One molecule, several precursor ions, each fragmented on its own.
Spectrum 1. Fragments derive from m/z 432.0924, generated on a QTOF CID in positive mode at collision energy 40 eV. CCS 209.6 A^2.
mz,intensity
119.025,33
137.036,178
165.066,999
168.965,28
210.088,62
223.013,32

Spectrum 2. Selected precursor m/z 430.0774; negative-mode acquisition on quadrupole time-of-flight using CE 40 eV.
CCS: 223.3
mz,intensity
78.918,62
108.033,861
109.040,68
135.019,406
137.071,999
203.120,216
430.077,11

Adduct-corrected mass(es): 431.0851 from 432.0924 as [M+H]+; 431.0847 from 430.0774 as [M-H]-.
FORMULA	C20H22BrN3O3
FRAGMENTS	from the [M+H]+ precursor, 210.088 C9H12N3O3+; 165.066 C8H9N2O2+; 137.036 C6H5N2O2+; 119.025 C6H3N2O+
SMILES	CCn1cc(NC(=O)C(=O)NC2(c3ccc(Br)cc3)CCCC2)ccc1=O
